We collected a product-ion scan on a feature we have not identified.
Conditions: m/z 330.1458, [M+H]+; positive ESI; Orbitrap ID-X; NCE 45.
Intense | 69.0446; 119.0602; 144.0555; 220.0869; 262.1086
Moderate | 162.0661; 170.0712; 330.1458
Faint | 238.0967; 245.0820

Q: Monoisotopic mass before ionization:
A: 329.1389
Q: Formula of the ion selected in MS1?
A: C18H16N7+
Q: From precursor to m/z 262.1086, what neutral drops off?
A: C3H4N2
Q: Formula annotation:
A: C18H15N7
Q: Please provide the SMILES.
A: c1ccc(Nc2nc(Nc3ccccc3)nc(-n3cccn3)n2)cc1
Q: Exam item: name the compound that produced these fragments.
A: N~2~,N~4~-diphenyl-6-(1H-pyrazol-1-yl)-1,3,5-triazine-2,4-diamine
